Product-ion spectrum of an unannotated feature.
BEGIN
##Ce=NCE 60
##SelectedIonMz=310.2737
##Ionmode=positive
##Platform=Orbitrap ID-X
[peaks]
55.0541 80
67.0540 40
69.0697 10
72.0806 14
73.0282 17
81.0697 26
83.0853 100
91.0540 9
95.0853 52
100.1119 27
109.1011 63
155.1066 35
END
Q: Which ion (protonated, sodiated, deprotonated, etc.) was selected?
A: [M+H]+
Q: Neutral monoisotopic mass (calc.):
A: 309.2668
Q: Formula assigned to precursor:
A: C19H36NO2+
Q: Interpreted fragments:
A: 109.1011 C8H13+; 95.0853 C7H11+; 83.0853 C6H11+; 67.0540 C5H7+; 55.0541 C4H7+
Q: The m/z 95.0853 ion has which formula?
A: C7H11+
Q: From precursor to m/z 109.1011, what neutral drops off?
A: C11H23NO2
Q: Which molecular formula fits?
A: C19H35NO2
Q: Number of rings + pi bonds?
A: 3
Q: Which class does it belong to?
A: Carboxylic acids and derivatives / Carboxylic acid derivatives
Q: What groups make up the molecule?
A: ester; tertiary amine
Q: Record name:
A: dicyclomine
Q: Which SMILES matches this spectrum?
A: CCN(CC)CCOC(=O)C1(C2CCCCC2)CCCCC1
